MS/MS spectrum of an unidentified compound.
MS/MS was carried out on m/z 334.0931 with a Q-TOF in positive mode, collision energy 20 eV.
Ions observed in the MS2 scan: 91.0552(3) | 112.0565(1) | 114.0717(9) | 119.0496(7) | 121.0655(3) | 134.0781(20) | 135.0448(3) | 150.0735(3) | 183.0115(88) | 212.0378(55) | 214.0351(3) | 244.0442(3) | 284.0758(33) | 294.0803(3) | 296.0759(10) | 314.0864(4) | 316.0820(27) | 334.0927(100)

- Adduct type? [M+H]+
- What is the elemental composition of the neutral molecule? C14H17F2NO4S
- Functional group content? alcohol; sulfonamide; benzene ring; piperidine
- Putative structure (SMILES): O=S(=O)(c1cccc2c1OCC2)N1CCC(F)(F)C(CO)C1
